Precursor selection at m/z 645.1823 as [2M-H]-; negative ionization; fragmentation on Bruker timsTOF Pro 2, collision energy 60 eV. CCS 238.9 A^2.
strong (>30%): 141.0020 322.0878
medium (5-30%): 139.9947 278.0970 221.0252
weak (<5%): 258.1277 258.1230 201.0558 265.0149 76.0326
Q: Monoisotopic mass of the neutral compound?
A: 323.0940
Q: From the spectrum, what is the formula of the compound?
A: C14H17N3O4S
Q: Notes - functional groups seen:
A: carboxylic acid, sulfonamide, benzene ring, pyrazole
Q: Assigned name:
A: 4-[(1-tert-butyl-1H-pyrazol-4-yl)sulfamoyl]benzoic acid
Q: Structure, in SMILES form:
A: CC(C)(C)n1cc(NS(=O)(=O)c2ccc(C(=O)O)cc2)cn1
